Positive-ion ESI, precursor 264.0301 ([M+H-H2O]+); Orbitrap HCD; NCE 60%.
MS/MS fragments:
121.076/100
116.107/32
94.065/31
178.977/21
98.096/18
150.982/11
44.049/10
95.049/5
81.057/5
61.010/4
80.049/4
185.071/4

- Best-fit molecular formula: C10H10F3NO3S
- What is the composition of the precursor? C10H9F3NO2S+
